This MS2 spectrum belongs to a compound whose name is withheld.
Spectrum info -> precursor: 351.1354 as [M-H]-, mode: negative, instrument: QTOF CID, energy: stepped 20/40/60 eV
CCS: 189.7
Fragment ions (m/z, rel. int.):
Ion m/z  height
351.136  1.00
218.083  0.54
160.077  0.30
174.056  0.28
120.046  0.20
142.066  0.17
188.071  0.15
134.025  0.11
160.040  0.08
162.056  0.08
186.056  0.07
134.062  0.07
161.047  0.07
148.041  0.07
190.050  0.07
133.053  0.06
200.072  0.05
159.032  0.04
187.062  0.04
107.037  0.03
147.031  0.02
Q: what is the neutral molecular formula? C20H20N2O4
Structural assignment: O=C(Nc1ccc2c(c1)OCCCO2)C1CCN1C(=O)c1ccccc1
